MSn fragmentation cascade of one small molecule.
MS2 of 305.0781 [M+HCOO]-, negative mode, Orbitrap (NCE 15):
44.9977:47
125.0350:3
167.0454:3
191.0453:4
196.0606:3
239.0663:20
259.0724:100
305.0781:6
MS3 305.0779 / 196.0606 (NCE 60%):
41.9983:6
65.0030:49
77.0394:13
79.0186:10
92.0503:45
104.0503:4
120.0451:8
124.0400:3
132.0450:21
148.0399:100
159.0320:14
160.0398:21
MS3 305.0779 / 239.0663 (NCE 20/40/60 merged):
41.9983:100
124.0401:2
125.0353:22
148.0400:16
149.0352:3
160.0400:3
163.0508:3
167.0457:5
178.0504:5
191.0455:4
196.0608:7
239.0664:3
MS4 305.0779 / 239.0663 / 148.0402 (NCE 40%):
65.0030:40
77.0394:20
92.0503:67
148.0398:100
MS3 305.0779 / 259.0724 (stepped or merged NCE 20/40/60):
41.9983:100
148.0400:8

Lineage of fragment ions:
C11H14FN2O7-, minus C2H4FNO3 gives C9H10NO4-
C11H14FN2O7-, minus CH3FO2 gives C10H11N2O5-
C11H14FN2O7-, minus CH2O2 gives C10H12FN2O5-
Formula: C10H13FN2O5
Class: Nucleosides, nucleotides, and analogues > Pyrimidine nucleosides > Pyrimidine 2-deoxyribonucleosides
Smiles: C1(O)C(CO)OC(n2cc(C)c(=O)[nH]c2=O)C1F
Name: Clevudine
